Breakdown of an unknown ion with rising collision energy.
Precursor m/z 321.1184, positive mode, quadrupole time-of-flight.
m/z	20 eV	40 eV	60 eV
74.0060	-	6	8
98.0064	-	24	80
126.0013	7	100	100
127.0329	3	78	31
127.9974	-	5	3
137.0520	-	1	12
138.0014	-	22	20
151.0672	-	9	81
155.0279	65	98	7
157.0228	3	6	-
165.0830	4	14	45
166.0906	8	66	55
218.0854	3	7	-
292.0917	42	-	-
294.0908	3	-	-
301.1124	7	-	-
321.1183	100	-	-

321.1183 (C15H18FN4OS+) rules the low-energy spectrum, and 126.0013 (C5H4NOS+) rules the high-energy one.
Adduct	[M+H]+
Fragments	292.0917 C14H15FN3OS+, 166.0906 C9H11FN2+, 165.0830 C9H10FN2+, 155.0279 C6H7N2OS+, 151.0672 C8H8FN2+, 138.0014 C6H4NOS+, 137.0520 C7H6FN2+, 127.0329 C5H7N2S+
Formula	C15H17FN4OS
Smiles	CN1CCN(C(=O)c2csc(CCN)n2)c2ccc(F)cc21
